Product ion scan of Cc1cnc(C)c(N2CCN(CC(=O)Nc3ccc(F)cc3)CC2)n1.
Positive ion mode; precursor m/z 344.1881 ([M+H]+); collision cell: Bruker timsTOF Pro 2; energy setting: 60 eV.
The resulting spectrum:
mz[80.050] = 43.3
mz[82.065] = 15.7
mz[83.061] = 8.2
mz[97.076] = 7.7
mz[98.084] = 19.3
mz[107.061] = 97.9
mz[109.076] = 19.2
mz[123.092] = 14.4
mz[124.056] = 16.4
mz[134.072] = 11.1
mz[135.092] = 9.6
mz[136.087] = 14.3
mz[146.072] = 11.4
mz[148.088] = 35.9
mz[150.103] = 100.0
mz[160.088] = 10.0
mz[161.095] = 10.2
mz[175.099] = 15.1
mz[176.119] = 42.6
CCS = 186.9
